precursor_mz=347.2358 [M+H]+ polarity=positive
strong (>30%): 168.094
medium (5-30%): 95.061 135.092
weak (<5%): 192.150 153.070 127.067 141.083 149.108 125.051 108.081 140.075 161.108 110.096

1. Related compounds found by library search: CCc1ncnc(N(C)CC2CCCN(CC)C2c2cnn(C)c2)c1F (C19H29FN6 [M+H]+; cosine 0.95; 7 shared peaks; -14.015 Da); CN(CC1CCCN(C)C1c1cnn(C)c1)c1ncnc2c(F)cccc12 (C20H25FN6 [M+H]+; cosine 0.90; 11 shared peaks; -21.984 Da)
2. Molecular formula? C18H27FN6
3. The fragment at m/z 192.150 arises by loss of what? C7H10FN3
4. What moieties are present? tertiary amine, piperidine, pyrazole, pyrimidine, aryl fluoride
5. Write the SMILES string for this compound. CCc1ncnc(N(C)CC2CCCN(C)C2c2cnn(C)c2)c1F
6. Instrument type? Bruker timsTOF Pro 2
7. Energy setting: 40 eV
8. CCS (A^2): 183.0
